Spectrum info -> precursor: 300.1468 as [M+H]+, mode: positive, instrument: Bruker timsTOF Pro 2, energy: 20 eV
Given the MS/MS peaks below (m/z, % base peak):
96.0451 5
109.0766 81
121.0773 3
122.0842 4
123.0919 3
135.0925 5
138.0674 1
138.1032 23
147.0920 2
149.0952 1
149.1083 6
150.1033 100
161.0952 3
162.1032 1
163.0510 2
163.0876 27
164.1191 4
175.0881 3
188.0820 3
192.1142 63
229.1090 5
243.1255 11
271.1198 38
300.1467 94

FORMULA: C15H17N5O2
SMILES: Cc1c(C2CNCC2c2nc(-c3ccco3)no2)cnn1C
